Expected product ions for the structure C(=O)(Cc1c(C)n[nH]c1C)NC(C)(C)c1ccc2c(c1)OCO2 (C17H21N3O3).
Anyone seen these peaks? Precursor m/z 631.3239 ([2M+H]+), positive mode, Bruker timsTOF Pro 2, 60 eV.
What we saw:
109.076, 40
137.070, 4
154.098, 83
163.076, 60
316.166, 100
CCS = 245.4
